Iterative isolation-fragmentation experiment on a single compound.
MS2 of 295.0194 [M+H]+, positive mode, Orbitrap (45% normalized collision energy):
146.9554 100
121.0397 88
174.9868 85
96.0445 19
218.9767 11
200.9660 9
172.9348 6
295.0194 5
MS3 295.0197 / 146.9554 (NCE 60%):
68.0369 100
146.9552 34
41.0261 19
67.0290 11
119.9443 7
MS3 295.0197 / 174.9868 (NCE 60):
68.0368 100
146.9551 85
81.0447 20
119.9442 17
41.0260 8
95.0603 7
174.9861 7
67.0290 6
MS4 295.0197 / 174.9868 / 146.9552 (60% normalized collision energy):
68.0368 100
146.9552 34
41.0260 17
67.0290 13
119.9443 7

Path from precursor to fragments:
C11H12BrN4O+, minus C8H8N2O gives C3H4BrN2+
C11H12BrN4O+, minus C6H4N2O gives C5H8BrN2+, minus C2H4 gives C3H4BrN2+
Question: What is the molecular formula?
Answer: C11H11BrN4O
Question: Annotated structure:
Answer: c1cncc(NC(=O)c2nn(CC)cc2Br)c1
